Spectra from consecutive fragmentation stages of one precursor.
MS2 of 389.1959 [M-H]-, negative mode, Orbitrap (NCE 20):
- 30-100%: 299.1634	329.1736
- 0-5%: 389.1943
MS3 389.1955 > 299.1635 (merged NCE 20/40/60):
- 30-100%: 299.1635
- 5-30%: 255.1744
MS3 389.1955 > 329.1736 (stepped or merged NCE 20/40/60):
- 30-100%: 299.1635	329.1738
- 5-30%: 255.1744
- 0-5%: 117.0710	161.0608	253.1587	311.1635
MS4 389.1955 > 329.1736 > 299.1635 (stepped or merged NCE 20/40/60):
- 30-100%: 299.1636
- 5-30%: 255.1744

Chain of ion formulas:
C22H29O6- -(C3H6O3)-> C19H23O3-
C22H29O6- -(C2H4O2)-> C20H25O4- -(CH2O)-> C19H23O3-
{"formula": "C22H30O6", "class": "Diterpenoids", "smiles": "CC(=O)OC1C=C(C(=O)O)C2(CO)CCC(C)C(C)(CCc3ccoc3)C2C1"}
